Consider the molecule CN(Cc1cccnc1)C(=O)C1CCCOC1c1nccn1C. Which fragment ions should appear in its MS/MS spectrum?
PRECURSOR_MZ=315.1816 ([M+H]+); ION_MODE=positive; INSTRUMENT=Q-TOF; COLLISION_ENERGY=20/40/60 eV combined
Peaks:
193.098; 999 | 315.182; 433 | 92.050; 201 | 111.044; 114 | 147.092; 88 | 109.040; 81 | 121.076; 69 | 165.066; 62 | 175.087; 51 | 120.068; 45 | 95.061; 42 | 133.076; 34
